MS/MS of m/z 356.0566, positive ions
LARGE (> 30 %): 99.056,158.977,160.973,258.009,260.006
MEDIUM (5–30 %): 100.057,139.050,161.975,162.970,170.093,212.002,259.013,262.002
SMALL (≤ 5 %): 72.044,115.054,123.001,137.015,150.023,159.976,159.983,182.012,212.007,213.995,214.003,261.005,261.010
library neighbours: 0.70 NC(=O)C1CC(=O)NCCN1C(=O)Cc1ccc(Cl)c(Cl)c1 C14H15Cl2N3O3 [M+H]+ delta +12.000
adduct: [M+H]+
candidate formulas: C15H15Cl2N3O3 (+0.8 ppm), C12H11FN5O5P (+3.2 ppm), C8H20Cl2FN5OS2 (+6.4 ppm); 129 CHNOPSFCl formulas within 10 ppm
formula: C15H15Cl2N3O3
fragments: 258.009 C11H10Cl2NO2+, 158.977 C7H5Cl2+, 99.056 C4H7N2O+
groups: amide; benzene ring; aryl chloride
smiles: Cc1cc(NC(=O)CN(C)C(=O)Cc2ccc(Cl)c(Cl)c2)no1
name: 2-[2-(3,4-dichlorophenyl)-N-methylacetamido]-N-(5-methyl-1,2-oxazol-3-yl)acetamide
instrument: Bruker timsTOF Pro 2
collision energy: 40 eV
ccs: 172.2
